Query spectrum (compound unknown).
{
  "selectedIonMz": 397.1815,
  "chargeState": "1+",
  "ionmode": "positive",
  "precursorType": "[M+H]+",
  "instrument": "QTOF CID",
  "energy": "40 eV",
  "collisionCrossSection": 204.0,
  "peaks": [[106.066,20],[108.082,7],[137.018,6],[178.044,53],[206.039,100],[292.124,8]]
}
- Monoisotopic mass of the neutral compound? 396.1732
- Can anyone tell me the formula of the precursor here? C20H25N6OS+
- Assign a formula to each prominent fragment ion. 292.124 C13H18N5OS+, 206.039 C9H8N3OS+, 178.044 C8H8N3S+, 108.082 C7H10N+, 106.066 C7H8N+
- Can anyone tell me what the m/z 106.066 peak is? C7H8N+
- Which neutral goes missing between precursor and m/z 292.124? C7H7N
- Formula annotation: C20H24N6OS
- Unsaturation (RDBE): 12
- Predicted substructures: amide; tertiary amine; pyridine; piperazine; pyrazole; thiazole
- In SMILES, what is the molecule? Cc1nc(-c2cnn(C)c2)sc1C(=O)N1CCN(C(C)c2cccnc2)CC1
